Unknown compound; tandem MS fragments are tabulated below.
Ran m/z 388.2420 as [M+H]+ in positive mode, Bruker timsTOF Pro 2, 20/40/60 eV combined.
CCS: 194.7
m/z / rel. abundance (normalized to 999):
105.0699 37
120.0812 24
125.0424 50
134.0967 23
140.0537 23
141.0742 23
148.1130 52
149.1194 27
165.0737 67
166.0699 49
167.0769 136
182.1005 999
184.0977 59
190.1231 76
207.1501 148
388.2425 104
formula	C22H33N3OS
smiles	Cc1nc(C(C)(C)C)sc1C(C)NCc1ccccc1CN1CCC(O)C1
